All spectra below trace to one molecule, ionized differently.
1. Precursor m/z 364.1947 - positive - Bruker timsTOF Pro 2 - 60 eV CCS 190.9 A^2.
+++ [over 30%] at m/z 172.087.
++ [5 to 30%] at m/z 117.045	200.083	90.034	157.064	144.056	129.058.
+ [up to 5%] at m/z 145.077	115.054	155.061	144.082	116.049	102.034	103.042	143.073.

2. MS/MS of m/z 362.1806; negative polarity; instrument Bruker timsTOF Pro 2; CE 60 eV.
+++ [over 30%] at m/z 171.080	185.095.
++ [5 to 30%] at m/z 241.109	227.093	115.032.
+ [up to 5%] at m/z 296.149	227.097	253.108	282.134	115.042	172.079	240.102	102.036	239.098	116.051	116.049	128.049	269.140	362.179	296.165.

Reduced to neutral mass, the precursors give 363.1874 from 364.1947 as [M+H]+, 363.1879 from 362.1806 as [M-H]-.
1. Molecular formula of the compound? C18H23F2N5O
2. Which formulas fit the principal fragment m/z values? from the [M+H]+ precursor, 200.083 C11H10N3O+; 172.087 C10H10N3+; 157.064 C11H9O+; 144.056 C8H6N3+; 90.034 C6H4N+
3. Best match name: 1-(2,2-difluoroethyl)-4-[4-(5-ethyl-1H-1,2,4-triazol-3-yl)benzoyl]-1,4-diazepane
4. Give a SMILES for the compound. CCc1nc(-c2ccc(C(=O)N3CCCN(CC(F)F)CC3)cc2)n[nH]1
